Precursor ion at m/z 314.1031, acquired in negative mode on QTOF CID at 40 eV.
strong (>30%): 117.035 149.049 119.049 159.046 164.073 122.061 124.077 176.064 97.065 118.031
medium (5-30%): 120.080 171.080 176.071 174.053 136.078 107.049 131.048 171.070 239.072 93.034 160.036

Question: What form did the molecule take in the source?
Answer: [M-H]-
Question: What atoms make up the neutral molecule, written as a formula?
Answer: C17H17NO5
Question: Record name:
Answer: 5-{[1-(2,3-dihydro-1-benzofuran-2-yl)-N-methylformamido]methyl}-2-methylfuran-3-carboxylic acid
Question: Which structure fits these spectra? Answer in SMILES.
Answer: Cc1oc(CN(C)C(=O)C2Cc3ccccc3O2)cc1C(=O)O
